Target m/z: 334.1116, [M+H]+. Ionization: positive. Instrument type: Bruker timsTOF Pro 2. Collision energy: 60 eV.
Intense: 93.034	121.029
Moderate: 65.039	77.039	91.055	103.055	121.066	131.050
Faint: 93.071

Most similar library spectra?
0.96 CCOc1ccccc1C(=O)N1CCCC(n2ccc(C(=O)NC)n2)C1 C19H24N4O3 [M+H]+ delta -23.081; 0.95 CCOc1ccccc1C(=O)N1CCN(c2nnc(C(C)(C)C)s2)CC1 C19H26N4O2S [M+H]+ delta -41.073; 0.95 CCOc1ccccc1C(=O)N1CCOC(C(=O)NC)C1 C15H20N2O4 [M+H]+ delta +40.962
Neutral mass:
333.1035
Which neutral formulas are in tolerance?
C17H19NO4S (+2.5 ppm), C9H15F4N5O4 (-5.1 ppm), C10H19F3N3O4P (-6.6 ppm), C12H23ClF2NO3P (-8.7 ppm); 68 CHNOPSFCl formulas within 10 ppm
Formula:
C17H19NO4S
Structural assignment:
CCOc1ccccc1C(=O)NCCS(=O)(=O)c1ccccc1
What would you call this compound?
N-[2-(benzenesulfonyl)ethyl]-2-ethoxybenzamide
